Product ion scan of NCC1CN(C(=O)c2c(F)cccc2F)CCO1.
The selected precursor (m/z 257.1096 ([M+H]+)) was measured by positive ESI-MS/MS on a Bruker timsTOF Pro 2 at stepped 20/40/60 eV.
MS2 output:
major (above 30% of base peak): 141.016; 257.110. moderate (5-30%): 113.020; 184.058; 185.042; 202.068; 240.084. minor (below 5%): 100.076.
